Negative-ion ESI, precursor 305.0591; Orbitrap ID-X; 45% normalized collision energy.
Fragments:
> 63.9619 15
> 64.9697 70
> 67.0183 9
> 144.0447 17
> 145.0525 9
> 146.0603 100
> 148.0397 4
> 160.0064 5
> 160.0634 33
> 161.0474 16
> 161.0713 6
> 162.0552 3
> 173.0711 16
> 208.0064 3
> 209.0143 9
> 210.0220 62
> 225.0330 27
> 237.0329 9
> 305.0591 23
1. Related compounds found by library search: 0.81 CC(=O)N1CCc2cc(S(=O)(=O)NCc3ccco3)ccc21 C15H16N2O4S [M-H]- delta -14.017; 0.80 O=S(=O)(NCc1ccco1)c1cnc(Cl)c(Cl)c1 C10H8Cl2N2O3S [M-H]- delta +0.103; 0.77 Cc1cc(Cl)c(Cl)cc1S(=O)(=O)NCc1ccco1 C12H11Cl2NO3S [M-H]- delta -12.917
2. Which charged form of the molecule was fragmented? [M-H]-
3. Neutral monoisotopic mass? 306.0674
4. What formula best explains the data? C14H14N2O4S
5. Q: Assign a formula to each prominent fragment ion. 210.0220 C9H8NO3S-, 146.0603 C9H8NO-, 64.9697 HO2S-
6. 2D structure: O=C1CCc2cc(S(=O)(=O)NCc3ccco3)ccc2N1
